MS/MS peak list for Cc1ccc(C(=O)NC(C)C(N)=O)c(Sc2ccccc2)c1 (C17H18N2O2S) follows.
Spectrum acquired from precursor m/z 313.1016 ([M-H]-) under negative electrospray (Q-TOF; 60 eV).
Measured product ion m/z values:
m/z & height & Ion \\
92.051 & 0.02 &  \\
109.012 & 1.00 & C6H5S- \\
123.028 & 0.57 & C7H7S- \\
148.022 & 0.07 & C8H6NS- \\
CCS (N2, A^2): 179.2
